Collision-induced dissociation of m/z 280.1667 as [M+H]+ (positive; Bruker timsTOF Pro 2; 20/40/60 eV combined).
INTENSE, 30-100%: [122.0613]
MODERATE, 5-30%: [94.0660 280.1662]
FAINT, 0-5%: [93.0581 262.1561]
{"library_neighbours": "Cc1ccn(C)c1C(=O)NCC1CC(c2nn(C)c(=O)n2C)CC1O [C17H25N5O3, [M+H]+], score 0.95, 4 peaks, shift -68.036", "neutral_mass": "279.1583", "candidate_formulas": "C13H26ClNO3 (-2.5 ppm), C14H21N3O3 (+4.1 ppm), C14H21F4N (-5.7 ppm), C8H22N7O2P (+7.8 ppm); 11 CHNOPSFCl formulas within 10 ppm", "formula": "C14H21N3O3", "neutral_losses": "H2O (water) to 262.1561", "smiles": "COc1ccc(CN2CCCC(O)(CC(N)=O)C2)cn1", "name": "2-{3-hydroxy-1-[(6-methoxypyridin-3-yl)methyl]piperidin-3-yl}acetamide"}
